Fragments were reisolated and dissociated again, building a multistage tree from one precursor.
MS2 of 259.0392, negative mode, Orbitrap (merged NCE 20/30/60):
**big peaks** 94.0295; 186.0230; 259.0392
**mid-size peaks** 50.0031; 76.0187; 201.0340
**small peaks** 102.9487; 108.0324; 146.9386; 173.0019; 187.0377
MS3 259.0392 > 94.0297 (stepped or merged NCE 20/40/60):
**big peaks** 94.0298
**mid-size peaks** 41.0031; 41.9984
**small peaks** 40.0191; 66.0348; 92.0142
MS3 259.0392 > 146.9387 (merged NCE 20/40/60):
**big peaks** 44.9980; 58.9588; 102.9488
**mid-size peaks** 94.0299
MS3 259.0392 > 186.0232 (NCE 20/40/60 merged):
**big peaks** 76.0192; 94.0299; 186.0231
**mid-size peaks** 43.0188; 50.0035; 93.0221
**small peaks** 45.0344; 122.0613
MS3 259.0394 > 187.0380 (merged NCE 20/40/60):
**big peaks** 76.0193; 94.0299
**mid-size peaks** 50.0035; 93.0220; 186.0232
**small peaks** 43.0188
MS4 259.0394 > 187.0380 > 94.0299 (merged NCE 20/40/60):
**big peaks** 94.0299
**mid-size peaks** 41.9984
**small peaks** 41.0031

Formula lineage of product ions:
C9H11N2O5S- -(C4H7NO4S)-> C5H4NO-
C9H11N2O5S- -(C2H3NO2)-> C7H8NO3S-
ADDUCT	[M-H]-
FORMULA	C9H12N2O5S
SMILES	CCOc1ccc(S(=O)(=O)NCC(=O)O)cn1
